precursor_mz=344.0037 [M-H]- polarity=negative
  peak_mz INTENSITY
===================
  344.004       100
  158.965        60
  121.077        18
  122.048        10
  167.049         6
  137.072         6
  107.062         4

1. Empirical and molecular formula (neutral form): C13H13Cl2N3O2S
2. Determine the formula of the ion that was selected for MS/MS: C13H12Cl2N3O2S-
3. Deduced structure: S(=O)(=O)(Nc1c(Cl)cccc1Cl)c1cc(C2CC2)nn1C
4. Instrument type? Bruker timsTOF Pro 2
5. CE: 40 eV
6. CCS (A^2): 171.1
